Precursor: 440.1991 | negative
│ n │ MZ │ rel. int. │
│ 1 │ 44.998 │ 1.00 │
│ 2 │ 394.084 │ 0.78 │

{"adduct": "[M+HCOO]-", "formula": "C23H26FN3O2", "groups": "amide, tertiary amine, benzene ring, piperidine, aryl fluoride", "smiles": "O=C(NCCN1CCCCC1)c1ccc2c(c1)N(C(=O)c1ccc(F)cc1)CC2", "instrument": "Orbitrap ID-X", "collision_energy": "NCE 15"}
